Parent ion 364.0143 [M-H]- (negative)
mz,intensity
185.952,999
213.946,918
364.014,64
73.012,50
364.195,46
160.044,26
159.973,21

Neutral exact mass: 365.0222
Formula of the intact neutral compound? C17H13Cl2NO4
Main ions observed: 213.946 C8H2Cl2NO2-; 185.952 C7H2Cl2NO-
Class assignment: Carbonyl compounds
Structural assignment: COc1ccc(C(=O)CC2(O)C(=O)Nc3c(Cl)ccc(Cl)c32)cc1
Compound: YK-4-279
MS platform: Orbitrap ID-X, MSn scans merged into one pseudo-MS2
Which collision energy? NCE 15/20/40/60 merged
